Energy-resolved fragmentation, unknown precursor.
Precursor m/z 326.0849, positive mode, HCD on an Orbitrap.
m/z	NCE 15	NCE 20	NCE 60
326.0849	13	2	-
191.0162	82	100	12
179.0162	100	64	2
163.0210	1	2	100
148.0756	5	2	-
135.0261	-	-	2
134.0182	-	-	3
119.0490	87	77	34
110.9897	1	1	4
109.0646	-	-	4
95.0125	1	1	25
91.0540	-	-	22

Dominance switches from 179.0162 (C9H7O2S+) to 163.0210 (C9H7OS+) across the collision energy range.
Adduct	[M+H]+
Formula	C18H15NO3S
Smiles	Cc1ccccc1C(=O)NCc1ccc(C(=O)c2ccco2)s1
